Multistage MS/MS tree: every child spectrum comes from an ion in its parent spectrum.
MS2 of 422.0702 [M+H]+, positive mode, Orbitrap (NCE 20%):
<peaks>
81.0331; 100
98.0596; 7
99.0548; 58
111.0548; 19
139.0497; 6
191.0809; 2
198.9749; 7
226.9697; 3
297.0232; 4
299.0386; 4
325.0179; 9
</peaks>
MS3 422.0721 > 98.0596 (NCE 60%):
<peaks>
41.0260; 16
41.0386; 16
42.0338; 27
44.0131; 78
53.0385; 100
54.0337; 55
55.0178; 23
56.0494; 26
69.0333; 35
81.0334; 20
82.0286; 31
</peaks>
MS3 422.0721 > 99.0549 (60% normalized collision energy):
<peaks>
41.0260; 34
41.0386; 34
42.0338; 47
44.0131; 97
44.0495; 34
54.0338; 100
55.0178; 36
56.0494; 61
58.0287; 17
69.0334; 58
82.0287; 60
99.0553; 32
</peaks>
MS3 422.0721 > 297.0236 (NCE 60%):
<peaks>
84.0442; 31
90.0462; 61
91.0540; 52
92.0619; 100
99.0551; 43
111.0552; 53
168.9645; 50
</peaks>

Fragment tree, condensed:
C18H21BrN3O4+ -(C13H13BrN2O3)-> C5H8NO+
C18H21BrN3O4+ -(C14H14BrNO3)-> C4H7N2O+
C18H21BrN3O4+ -(C6H7NO2)-> C12H14BrN2O2+
- Which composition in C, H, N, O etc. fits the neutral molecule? C18H20BrN3O4
- What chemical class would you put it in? Benzenoids / Phenol ethers
- Write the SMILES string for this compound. CC(CC(=O)NCc1ccco1)=NNC(=O)COc1ccc(C)cc1Br
